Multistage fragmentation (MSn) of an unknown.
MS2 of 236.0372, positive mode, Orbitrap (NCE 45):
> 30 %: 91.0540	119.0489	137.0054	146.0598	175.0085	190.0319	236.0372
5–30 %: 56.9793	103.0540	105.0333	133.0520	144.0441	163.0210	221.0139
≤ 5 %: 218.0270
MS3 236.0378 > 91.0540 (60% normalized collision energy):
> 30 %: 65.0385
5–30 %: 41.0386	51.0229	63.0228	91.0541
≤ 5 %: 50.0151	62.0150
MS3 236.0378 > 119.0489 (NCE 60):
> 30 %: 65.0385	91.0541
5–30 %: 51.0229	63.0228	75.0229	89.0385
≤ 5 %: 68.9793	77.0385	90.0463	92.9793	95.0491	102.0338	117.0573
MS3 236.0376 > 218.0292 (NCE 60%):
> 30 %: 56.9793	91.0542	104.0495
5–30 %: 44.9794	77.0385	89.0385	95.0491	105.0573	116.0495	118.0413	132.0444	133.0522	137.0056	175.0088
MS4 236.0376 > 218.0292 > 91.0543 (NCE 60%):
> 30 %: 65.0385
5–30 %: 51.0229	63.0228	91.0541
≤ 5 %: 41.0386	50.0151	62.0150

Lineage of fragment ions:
C11H10NO3S+ -(C4H3NO3S)-> C7H7+
ADDUCT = [M+H]+
FORMULA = C11H9NO3S
SMILES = COc1ccccc1-c1nc(C(=O)O)cs1
NAME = 2-(2-methoxyphenyl)-1,3-thiazole-4-carboxylic acid
